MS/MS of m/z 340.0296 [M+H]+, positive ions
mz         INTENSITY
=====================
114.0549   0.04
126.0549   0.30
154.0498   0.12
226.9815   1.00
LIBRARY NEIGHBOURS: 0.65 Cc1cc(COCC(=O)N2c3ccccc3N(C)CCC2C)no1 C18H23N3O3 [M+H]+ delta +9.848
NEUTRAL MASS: 339.0219
FORMULA: C13H14BrN3O3
FRAGMENTS: 226.9815 C8H8BrN2O+, 154.0498 C7H8NO3+, 126.0549 C6H8NO2+, 114.0549 C5H8NO2+
SMILES: Cc1cc(COCC(=O)N(C)c2ccc(Br)cn2)no1
INSTRUMENT: Orbitrap ID-X
COLLISION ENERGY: NCE 20
